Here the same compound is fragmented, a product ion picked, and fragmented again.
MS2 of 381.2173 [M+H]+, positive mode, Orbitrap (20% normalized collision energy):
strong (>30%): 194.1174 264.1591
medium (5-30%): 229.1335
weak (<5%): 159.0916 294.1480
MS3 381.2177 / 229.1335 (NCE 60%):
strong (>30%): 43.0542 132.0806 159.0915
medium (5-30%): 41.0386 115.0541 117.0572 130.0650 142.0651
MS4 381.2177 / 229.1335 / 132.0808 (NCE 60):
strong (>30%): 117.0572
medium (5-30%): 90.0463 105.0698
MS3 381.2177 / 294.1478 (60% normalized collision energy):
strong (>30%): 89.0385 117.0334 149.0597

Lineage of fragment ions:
C23H29N2O3+, minus C9H12O2 gives C14H17N2O+, minus C5H7NO gives C9H10N+
C23H29N2O3+, minus C4H9NO gives C19H20NO2+
Molecular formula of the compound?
C23H28N2O3
Output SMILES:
CCOc1ccc(C(CNC(=O)C(C)C)c2c[nH]c3ccccc23)cc1OC
